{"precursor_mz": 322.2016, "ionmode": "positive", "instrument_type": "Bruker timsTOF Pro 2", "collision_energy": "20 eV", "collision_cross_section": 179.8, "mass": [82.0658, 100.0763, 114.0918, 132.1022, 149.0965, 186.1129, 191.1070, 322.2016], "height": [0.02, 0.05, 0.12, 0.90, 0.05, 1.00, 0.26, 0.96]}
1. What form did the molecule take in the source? [M+H]+
2. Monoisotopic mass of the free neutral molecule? 321.1940
3. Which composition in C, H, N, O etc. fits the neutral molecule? C18H27NO4
4. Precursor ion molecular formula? C18H28NO4+
5. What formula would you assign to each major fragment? 191.1070 C12H15O2+, 186.1129 C9H16NO3+, 132.1022 C6H14NO2+
6. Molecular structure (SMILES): COC1CC(CO)N(C(=O)CCOc2cc(C)cc(C)c2C)C1
